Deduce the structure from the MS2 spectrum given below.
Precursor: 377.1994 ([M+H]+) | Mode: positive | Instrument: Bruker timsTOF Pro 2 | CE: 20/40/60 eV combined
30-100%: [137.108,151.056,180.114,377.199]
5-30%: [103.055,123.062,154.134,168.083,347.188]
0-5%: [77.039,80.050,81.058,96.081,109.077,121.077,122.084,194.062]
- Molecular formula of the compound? C19H25FN4O3
- What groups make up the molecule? urea, benzene ring, pyrazole, aryl fluoride
- Which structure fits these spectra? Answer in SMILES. Cc1c(CCNC(=O)NCCc2cc(F)cc3c2OCOC3)c(C)nn1C
